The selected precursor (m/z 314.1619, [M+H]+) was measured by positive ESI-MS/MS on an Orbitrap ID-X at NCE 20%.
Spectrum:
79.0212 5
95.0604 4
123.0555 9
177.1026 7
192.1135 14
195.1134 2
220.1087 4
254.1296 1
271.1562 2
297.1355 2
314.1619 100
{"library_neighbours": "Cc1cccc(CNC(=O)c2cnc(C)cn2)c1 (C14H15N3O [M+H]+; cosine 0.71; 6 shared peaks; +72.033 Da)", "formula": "C16H19N5O2", "fragments": "220.1087 C11H14N3O2+, 192.1135 C10H14N3O+, 177.1026 C10H13N2O+, 123.0555 C6H7N2O+, 95.0604 C5H7N2+", "smiles": "Cc1cc(C(=O)NCc2cccc(N3CCOCC3)n2)cnn1"}
